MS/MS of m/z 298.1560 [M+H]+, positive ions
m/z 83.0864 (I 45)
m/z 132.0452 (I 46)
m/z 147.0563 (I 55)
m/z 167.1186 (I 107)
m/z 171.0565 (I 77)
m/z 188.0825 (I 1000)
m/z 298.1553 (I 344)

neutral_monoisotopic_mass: 297.1477. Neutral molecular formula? C17H19N3O2. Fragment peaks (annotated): 188.0825 C10H10N3O+; 167.1186 C9H15N2O+; 147.0563 C8H7N2O+. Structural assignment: c1cc2cc(OCc3noc(C4CCCCC4)n3)ccc2[nH]1. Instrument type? Bruker timsTOF Pro 2. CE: 20 eV. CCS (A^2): 175.9.
